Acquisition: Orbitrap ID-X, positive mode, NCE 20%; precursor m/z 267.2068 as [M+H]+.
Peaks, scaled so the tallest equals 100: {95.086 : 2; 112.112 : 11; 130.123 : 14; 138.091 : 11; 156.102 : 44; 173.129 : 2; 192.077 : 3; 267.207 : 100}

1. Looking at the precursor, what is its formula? C15H27N2O2+
2. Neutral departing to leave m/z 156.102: C7H13N
3. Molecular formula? C15H26N2O2
4. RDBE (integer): 4
5. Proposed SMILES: CC1(C)CN(C(=O)NCC2=CCCCC2)CCC1O
